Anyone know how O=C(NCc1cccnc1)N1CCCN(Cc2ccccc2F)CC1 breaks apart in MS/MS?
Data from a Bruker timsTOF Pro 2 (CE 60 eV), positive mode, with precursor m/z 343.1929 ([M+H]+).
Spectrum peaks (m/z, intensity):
Tall [>30%]: m/z 109.0452
Medium [5-30%]: m/z 135.0558; 83.0293
Short [<5%]: m/z 93.0577
CCS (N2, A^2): 175.4
